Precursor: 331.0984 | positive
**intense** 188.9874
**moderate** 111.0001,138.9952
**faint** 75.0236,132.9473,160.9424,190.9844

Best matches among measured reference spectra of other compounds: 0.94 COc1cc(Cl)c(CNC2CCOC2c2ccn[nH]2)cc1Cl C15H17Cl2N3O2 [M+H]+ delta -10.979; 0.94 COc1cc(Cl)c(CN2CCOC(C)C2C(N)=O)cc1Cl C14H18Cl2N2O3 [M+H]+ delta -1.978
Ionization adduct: [M+H]+
Proposed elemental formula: C15H20Cl2N2O2
Q: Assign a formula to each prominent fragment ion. 188.9874 C8H7Cl2O+; 138.9952 C7H4ClO+; 111.0001 C6H4Cl+
Name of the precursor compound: 1-(4-{[(2,5-dichloro-4-methoxyphenyl)methyl]amino}piperidin-1-yl)ethan-1-one
What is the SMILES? COc1cc(Cl)c(CNC2CCN(C(C)=O)CC2)cc1Cl
MS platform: Bruker timsTOF Pro 2
CE: 40 eV
CCS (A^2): 176.8
